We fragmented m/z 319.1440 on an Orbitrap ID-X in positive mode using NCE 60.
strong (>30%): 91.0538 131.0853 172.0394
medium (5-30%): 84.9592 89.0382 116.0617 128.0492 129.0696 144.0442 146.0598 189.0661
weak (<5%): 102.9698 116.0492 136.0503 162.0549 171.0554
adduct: [M+H]+
formula: C20H18N2O2
smiles: CC1Cc2ccccc2C1NC(=O)c1c[nH]c(=O)c2ccccc12
